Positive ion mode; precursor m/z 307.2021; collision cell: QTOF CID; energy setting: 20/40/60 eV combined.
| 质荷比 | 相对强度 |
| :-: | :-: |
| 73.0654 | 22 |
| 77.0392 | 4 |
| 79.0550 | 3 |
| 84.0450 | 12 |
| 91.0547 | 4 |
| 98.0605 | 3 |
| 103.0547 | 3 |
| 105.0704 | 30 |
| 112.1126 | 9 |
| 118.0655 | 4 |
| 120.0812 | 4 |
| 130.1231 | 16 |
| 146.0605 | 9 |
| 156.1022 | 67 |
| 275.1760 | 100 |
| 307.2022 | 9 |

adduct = [M+H]+
formula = C17H26N2O3
smiles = COCc1ccccc1CNC(=O)N1CC(C)OC(C)(C)C1
